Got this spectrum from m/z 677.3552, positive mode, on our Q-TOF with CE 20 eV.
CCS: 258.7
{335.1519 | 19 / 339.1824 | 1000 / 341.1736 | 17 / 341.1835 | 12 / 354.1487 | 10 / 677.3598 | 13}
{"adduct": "[2M+H]+", "formula": "C19H22N4O2", "precursor_ion": "C38H45N8O4+", "fragments": "339.1824 C19H23N4O2+", "groups": "amide; lactam; benzene ring; pyrazole", "smiles": "O=C(Nc1cccc(-c2ccn[nH]2)c1)C1CC(=O)N(C2CCCC2)C1"}
